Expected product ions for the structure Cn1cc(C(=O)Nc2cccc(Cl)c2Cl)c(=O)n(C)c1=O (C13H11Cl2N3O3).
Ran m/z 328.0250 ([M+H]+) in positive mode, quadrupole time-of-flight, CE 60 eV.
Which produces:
110.025 (11)  144.961 (9)  147.995 (5)  156.962 (5)  167.046 (100)  183.972 (35)  211.968 (26)
Collision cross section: 169.4
